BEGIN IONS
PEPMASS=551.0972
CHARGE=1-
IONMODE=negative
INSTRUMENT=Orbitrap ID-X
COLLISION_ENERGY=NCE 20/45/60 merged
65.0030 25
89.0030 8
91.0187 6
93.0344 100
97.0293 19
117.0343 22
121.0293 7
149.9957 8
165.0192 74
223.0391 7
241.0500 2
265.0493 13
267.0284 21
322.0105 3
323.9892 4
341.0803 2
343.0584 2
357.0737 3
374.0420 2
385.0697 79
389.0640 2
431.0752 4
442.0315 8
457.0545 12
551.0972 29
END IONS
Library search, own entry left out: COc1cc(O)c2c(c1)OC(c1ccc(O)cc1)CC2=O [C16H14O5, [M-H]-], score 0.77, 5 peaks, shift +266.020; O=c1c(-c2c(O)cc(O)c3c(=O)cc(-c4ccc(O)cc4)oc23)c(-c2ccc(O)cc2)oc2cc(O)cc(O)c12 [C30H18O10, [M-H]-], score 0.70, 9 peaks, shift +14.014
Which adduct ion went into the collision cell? [M-H]-
Formula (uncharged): C31H20O10
Precursor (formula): C31H19O10-
Functional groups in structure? phenol; methoxy; benzene ring
Write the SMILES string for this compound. COc1cc(O)c2c(=O)c(-c3c(O)cc(O)c4c(=O)cc(-c5ccc(O)cc5)oc34)c(-c3ccc(O)cc3)oc2c1
What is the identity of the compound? 3-[5,7-dihydroxy-2-(4-hydroxyphenyl)-4-oxochromen-8-yl]-5-hydroxy-2-(4-hydroxyphenyl)-7-methoxychromen-4-one
